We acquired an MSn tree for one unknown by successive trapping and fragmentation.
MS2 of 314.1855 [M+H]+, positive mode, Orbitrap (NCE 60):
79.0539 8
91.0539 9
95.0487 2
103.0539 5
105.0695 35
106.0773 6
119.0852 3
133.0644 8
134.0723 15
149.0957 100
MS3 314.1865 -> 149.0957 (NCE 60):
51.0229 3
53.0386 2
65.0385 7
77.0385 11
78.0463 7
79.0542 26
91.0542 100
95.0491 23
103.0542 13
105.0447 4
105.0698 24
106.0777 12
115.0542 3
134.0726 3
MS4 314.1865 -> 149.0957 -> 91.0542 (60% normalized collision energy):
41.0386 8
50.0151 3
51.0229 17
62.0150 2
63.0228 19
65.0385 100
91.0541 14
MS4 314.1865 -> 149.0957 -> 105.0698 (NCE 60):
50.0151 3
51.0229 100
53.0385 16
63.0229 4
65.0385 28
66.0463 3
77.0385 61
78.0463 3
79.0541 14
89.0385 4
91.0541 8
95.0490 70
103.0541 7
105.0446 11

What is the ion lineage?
C18H24N3O2+ -(C8H11N3O)-> C10H13O+ -(C3H6O)-> C7H7+
C18H24N3O2+ -(C8H11N3O)-> C10H13O+ -(C2H4O)-> C8H9+
1. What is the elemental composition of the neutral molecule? C18H23N3O2
2. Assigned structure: COc1c(C)cc(CN(C)C(=O)c2n[nH]c3c2CCC3)cc1C
